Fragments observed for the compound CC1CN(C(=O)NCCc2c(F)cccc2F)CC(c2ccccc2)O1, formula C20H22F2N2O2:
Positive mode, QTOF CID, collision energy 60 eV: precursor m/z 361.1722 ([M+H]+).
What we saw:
```
91.055 / 100% [C7H7+]
105.070 / 98% [C8H9+]
130.066 / 72% [C9H8N+]
128.063 / 64%
118.066 / 53% [C8H8N+]
103.055 / 52% [C8H7+]
77.039 / 29% [C6H5+]
79.054 / 28% [C6H7+]
```
Ion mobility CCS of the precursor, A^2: 184.3
